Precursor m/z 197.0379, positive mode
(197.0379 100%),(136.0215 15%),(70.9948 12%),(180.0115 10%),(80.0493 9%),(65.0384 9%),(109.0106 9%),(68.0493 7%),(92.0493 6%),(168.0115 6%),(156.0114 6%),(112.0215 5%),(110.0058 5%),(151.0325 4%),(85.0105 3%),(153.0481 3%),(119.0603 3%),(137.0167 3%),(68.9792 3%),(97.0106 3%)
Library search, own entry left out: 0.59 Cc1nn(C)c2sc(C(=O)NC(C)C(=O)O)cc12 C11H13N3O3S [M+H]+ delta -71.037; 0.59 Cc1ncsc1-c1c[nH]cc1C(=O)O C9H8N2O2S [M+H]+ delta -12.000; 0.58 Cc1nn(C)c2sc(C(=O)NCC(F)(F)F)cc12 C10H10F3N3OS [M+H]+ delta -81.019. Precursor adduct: [M+H]+. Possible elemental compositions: C8H8N2O2S (-0.1 ppm), C6H2F2N6 (-1.4 ppm), C7H10ClFO3 (+1.9 ppm); 5 CHNOPSFCl formulas within 5 ppm. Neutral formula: C8H8N2O2S. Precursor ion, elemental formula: C8H9N2O2S+. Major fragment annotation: 180.0115 C8H6NO2S+, 151.0325 C7H7N2S+, 136.0215 C7H6NS+. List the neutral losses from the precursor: H3N (ammonia) to 180.0115, CH2O2 (formic acid (or H2O + CO)) to 151.0325. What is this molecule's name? 1,3-dimethyl-1H-thieno[2,3-c]pyrazole-5-carboxylic acid. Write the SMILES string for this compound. Cc1nn(C)c2sc(C(=O)O)cc12. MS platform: Orbitrap ID-X, MSn scans merged into one pseudo-MS2. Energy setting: NCE 20/30/40/45/60 merged.
